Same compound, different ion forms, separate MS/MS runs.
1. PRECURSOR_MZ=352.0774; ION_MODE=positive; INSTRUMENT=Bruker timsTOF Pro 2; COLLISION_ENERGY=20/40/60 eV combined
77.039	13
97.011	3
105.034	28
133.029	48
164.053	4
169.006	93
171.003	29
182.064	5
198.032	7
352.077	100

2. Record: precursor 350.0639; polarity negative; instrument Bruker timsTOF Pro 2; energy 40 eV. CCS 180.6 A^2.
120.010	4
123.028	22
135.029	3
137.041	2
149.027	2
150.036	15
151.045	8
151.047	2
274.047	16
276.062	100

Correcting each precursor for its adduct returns 351.0701 from 352.0774 as [M+H]+, 351.0712 from 350.0639 as [M-H]-.
FORMULA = C17H18ClNO3S
FRAGMENTS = from the [M-H]- precursor, 276.062 C15H15ClNS-; 274.047 C15H13ClNS-; 135.029 C8H7S-; 123.028 C7H7S-
SMILES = O=C(O)c1cccc(CN2CC(CO)C(c3ccsc3)C2)c1Cl
